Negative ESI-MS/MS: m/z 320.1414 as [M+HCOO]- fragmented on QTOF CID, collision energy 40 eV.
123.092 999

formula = C15H18FN3O
precursor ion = C16H19FN3O3-
fragments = 123.092 C7H11N2-
smiles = CC(C)(C)n1cc(C(=O)NCc2ccc(F)cc2)cn1
